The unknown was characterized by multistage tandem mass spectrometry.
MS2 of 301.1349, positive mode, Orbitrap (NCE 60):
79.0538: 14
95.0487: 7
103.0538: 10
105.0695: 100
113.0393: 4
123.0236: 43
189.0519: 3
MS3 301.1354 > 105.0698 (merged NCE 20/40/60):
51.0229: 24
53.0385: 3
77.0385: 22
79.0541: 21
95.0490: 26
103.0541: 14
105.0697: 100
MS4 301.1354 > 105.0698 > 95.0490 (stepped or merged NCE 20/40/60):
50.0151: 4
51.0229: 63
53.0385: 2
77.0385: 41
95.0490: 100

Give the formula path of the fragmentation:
C17H18FN2O2+ -(C9H9FN2O2)-> C8H9+
The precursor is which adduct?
[M+H]+
State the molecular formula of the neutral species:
C17H17FN2O2
Which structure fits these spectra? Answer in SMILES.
CC(NC(=O)CNC(=O)c1cccc(F)c1)c1ccccc1
